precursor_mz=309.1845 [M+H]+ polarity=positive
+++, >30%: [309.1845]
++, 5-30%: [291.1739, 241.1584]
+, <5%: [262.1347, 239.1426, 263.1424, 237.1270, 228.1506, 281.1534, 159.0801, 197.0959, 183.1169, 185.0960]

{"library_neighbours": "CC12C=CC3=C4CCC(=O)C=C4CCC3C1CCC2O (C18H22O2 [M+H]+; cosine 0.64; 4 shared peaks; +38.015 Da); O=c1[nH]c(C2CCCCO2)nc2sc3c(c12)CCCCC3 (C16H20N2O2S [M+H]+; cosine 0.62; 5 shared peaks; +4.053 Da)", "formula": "C21H24O2", "class": "Estrane steroids", "name": "Gestrinone", "smiles": "C#CC1(O)CCC2C3CCC4=CC(=O)CCC4=C3C=CC21CC", "instrument": "Orbitrap ID-X", "collision_energy": "NCE 20%"}
